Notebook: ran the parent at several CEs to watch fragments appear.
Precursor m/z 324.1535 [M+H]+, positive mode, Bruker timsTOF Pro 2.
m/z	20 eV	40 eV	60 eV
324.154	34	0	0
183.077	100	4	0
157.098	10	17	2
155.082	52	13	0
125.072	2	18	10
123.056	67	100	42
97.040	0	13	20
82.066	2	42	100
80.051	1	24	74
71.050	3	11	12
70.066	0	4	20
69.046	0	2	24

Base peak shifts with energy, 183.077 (C8H11N2O3+) first, then 82.066 (C5H8N+) at the top of the ramp.
1. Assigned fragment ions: 183.077 C8H11N2O3+; 157.098 C7H13N2O2+; 155.082 C7H11N2O2+; 82.066 C5H8N+; 71.050 C4H7O+; 70.066 C4H8N+; 69.046 C3H5N2+
2. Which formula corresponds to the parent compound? C13H20F3N3O3
3. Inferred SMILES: CC(C)C(NC(=O)N1CCC2OCC(=O)NC2C1)C(F)(F)F
